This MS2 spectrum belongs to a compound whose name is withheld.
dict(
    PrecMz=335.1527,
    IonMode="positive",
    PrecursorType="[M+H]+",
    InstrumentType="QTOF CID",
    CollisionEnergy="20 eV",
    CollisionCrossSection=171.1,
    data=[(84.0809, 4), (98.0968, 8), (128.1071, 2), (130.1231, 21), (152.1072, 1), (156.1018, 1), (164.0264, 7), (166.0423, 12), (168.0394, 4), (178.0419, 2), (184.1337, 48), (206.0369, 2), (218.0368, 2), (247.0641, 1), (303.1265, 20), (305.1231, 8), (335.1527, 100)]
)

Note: [M+H]+ assumed; M = 335.1527 - 1.0073 = 334.1454 Da.
Mass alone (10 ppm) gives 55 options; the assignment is C18H23ClN2O2, error +1.8 ppm, RDBE 8.
How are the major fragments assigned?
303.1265 C17H20ClN2O+, loss of methanol (CH4O)
184.1337 C10H18NO2+, loss of C8H6ClN
166.0423 C9H9ClN+, loss of C9H15NO2
164.0264 C9H7ClN+, loss of C9H17NO2
130.1231 C7H16NO+, loss of C11H8ClNO
98.0968 C6H12N+, loss of C12H12ClNO2
84.0809 C5H10N+, loss of C13H14ClNO2; tetrahydropyridinium (piperidine type)
Proposed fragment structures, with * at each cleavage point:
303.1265 *CC1CCCN(C(=O)CCn2ccc3cc(Cl)ccc32)C1
184.1337 *CCC(=O)N1CCCC(COC)C1
166.0423 *Cn1ccc2cc(Cl)ccc21
164.0264 *Cn1ccc2cc(Cl)ccc21
Annotation: COCC1CCCN(C(=O)CCn2ccc3cc(Cl)ccc32)C1, C18H23ClN2O2
